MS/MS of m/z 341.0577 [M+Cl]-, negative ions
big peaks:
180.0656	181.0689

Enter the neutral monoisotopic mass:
306.0884
Which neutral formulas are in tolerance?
C14H15ClN4O2 (-0.2 ppm), C13H15N4O3P (+0.4 ppm), C6H17Cl2FN8O (-1.1 ppm), C9H16Cl2N8 (+2.6 ppm), C8H15F4N4O2P (+4.7 ppm); 32 CHNOPSFCl formulas within 5 ppm
Suggest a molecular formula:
C14H15ClN4O2
What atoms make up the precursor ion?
C14H15Cl2N4O2-
Assigned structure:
Cc1c(Cl)cccc1NC(=O)NCCn1ncccc1=O
Which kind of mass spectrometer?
Orbitrap ID-X
Which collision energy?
NCE 30%
